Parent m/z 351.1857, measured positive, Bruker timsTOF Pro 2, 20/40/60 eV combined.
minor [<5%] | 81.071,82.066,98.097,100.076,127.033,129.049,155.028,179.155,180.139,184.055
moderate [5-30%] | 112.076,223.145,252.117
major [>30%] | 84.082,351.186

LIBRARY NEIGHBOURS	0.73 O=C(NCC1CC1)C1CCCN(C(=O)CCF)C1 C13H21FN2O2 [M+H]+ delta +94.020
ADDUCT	[M+H]+
CANDIDATE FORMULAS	C17H26N4O2S (+2.2 ppm), C22H23FN2O (-2.9 ppm), C9H22F4N8O2 (-5.0 ppm), C19H24F2N2O2 (-6.2 ppm), C10H23FN10OS (+6.6 ppm); 45 CHNOPSFCl formulas within 10 ppm
FORMULA	C17H26N4O2S
PRECURSOR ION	C17H27N4O2S+
RDBE	7
SMILES	CC(C)c1nnc(C(=O)N2CCC(CN3CCCCC3=O)CC2)s1
NAME	1-({1-[5-(propan-2-yl)-1,3,4-thiadiazole-2-carbonyl]piperidin-4-yl}methyl)piperidin-2-one
